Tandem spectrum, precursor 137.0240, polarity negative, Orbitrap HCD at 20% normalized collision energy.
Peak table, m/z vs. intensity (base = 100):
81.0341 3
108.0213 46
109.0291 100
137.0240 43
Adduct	[M-H]-
Formula	C7H6O3
Fragments	109.0291 C6H5O2-, 108.0213 C6H4O2-, 81.0341 C5H5O-
Neutral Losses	CO (carbon monoxide) to 109.0291
Class	Organooxygen compounds / Carbonyl compounds
Groups	aldehyde; phenol; benzene ring
Smiles	O=Cc1cc(O)ccc1O
Name	2,5-Dihydroxybenzaldehyde
Reported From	Penicillium griseofulvum, Homo sapiens, Penicillium urticae, among others
